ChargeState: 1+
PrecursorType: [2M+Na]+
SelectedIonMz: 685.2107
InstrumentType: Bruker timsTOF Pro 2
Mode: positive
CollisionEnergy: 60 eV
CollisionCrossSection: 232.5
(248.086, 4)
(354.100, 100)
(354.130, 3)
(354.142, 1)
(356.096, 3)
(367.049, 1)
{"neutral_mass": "331.1103", "formula": "C15H17N5O2S"}
